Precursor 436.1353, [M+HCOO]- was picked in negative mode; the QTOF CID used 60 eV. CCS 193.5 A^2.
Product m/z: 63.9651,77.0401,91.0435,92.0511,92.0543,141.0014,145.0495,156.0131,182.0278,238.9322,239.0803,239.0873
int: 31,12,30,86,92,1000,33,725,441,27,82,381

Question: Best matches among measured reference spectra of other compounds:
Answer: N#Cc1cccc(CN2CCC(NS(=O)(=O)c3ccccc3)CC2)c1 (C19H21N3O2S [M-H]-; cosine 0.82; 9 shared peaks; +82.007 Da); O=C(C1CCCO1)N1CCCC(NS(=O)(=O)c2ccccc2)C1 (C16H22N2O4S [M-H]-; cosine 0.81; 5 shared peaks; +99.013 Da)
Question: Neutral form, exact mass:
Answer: 391.1366
Question: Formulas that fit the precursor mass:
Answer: C19H22FN3O3S (+1.3 ppm), C15H26F4NO2PS (+3.3 ppm), C19H19F2N3O4 (+7.0 ppm); 123 CHNOPSFCl formulas within 10 ppm
Question: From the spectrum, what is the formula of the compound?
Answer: C19H22FN3O3S
Question: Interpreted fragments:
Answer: 182.0278 C8H8NO2S-, 141.0014 C6H5O2S-, 92.0543 C3H10NS-, 92.0511 C6H6N-
Question: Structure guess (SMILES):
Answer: O=C(NCc1cccc(F)c1)N1CCCN(S(=O)(=O)c2ccccc2)CC1
